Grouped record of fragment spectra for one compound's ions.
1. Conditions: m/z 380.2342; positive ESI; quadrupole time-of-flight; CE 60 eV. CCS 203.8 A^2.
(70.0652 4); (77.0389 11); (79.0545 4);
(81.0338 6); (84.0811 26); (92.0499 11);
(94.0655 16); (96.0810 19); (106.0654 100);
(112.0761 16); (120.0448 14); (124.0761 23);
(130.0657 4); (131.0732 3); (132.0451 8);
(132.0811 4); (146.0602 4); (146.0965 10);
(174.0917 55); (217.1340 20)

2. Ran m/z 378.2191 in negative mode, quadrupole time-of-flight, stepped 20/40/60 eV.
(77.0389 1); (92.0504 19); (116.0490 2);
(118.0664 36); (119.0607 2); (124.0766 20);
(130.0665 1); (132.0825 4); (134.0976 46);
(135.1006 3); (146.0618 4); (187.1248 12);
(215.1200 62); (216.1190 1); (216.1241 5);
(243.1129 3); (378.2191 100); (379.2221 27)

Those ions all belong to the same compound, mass 379.2269 from 380.2342 as [M+H]+; 379.2264 from 378.2191 as [M-H]-.
- Best-fit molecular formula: C23H29N3O2
- Fragment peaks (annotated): from the [M-H]- precursor, 215.1200 C13H15N2O-, 134.0976 C9H12N-, 124.0766 C7H10NO-, 118.0664 C8H8N-, 92.0504 C6H6N-
- SMILES: c1ccccc1NC(=O)C1CCCN(CC(=O)N(c2ccccc2)C(C)C)C1
